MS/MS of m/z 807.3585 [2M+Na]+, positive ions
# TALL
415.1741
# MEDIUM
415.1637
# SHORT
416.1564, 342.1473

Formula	C22H24N4O3
Precursor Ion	C44H48N8NaO6+
Groups	amide, lactam, tertiary amine, benzene ring
Smiles	c12ccccc1C(=O)N(CC(=O)Nc1ccc3c(c1)CN(CC(N)=O)CC3)CC2
Instrument	Bruker timsTOF Pro 2
Collision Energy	40 eV
Ccs	275.7
